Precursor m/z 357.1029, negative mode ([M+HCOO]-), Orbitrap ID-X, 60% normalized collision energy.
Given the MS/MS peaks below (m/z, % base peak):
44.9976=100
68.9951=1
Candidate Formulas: C16H16N4OS (+0.7 ppm), C11H19F2N2O4P (-1.1 ppm), C8H17F5N4OS (+1.2 ppm), C14H21N2O2PS (-4.6 ppm); 24 CHNOPSFCl formulas within 5 ppm
Formula: C16H16N4OS
Rdbe: 11
Smiles: Cn1cc(-c2cncc(CNC(=O)Cc3ccsc3)c2)cn1
